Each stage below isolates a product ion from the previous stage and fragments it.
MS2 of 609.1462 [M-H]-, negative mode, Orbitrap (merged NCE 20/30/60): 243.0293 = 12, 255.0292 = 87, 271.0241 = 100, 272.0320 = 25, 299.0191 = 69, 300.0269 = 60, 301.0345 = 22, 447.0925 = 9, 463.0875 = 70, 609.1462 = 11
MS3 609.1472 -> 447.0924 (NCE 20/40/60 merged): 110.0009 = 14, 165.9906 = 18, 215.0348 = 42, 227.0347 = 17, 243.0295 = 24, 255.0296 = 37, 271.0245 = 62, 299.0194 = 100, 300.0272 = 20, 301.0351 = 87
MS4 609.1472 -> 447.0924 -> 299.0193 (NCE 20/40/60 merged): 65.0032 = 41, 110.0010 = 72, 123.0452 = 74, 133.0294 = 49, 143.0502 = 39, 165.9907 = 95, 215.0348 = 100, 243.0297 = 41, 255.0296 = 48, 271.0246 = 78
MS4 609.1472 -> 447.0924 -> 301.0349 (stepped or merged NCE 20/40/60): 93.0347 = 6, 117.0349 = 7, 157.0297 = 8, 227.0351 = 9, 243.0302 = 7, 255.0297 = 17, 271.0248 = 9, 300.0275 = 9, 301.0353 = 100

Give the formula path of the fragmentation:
C27H29O16- -(C6H10O5)-> C21H19O11- -(C6H12O4)-> C15H7O7-
C27H29O16- -(C6H10O5)-> C21H19O11- -(C6H10O4)-> C15H9O7-
- What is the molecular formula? C27H30O16
- What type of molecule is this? Flavonoids
- What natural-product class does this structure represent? Shikimates and Phenylpropanoids / Flavonoids
- Can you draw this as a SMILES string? CC1OC(Oc2cc(O)c3c(=O)c(OC4OC(CO)C(O)C(O)C4O)c(-c4ccc(O)cc4)oc3c2O)C(O)C(O)C1O
- Which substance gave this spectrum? Sinocrassoside C1
- Found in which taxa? Sinocrassula indica, Sedum sarmentosum
